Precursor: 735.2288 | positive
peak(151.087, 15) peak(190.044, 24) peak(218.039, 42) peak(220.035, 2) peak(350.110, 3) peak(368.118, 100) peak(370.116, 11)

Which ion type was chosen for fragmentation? [2M+H]+. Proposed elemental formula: C18H17N5O2S. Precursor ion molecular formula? C36H35N10O4S2+. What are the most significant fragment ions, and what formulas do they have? 368.118 C18H18N5O2S+, 218.039 C10H8N3OS+, 190.044 C9H8N3S+. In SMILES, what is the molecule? CC(=O)Nc1ccc(NC(=O)CSc2nnc(-c3ccccc3)[nH]2)cc1. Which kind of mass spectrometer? Bruker timsTOF Pro 2. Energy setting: 20/40/60 eV combined. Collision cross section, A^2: 250.8.
